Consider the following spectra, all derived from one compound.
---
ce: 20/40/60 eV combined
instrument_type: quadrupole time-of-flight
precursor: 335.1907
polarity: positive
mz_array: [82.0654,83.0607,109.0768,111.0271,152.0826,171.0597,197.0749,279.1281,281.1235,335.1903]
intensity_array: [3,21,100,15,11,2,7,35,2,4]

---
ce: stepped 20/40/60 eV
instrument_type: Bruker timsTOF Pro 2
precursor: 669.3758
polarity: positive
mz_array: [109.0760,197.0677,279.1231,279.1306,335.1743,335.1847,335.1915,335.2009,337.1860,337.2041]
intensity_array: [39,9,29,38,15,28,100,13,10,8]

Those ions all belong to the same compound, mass 334.1834 from 335.1907 as [M+H]+, 334.1843 from 669.3758 as [2M+H]+.
Question: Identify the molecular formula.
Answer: C17H26N4OS
Question: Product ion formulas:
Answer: from the [2M+H]+ precursor, 335.1915 C17H27N4OS+; 109.0760 C6H9N2+
Question: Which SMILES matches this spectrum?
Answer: Cc1ccc(CNC(=O)NC(C)c2cn(C(C)(C)C)nc2C)s1
